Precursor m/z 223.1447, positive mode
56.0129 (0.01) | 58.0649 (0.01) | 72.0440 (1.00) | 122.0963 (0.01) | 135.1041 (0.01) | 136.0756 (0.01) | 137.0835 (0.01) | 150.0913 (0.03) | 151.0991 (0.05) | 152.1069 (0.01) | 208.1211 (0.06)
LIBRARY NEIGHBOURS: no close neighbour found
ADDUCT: [M]+
FORMULA: C12H19N2O2+
NEUTRAL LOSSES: CH3 (a methyl radical) to 208.1211
CLASS: Benzene and substituted derivatives / Phenoxy compounds
NAME: Neostigmine
SMILES: CN(C)C(=O)Oc1cccc([N+](C)(C)C)c1
INSTRUMENT: Orbitrap ID-X
COLLISION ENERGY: NCE 60%
